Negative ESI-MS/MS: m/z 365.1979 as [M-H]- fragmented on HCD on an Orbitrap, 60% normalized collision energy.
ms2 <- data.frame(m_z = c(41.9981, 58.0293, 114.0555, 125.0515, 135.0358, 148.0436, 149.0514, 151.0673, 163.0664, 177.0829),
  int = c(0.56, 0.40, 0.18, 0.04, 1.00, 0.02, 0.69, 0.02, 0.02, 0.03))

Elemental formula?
C18H27FN4O3
Total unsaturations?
7
Annotation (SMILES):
CC(=O)N1CCCN(c2ccc(F)cc2NC(=O)NC(C)(C)CO)CC1
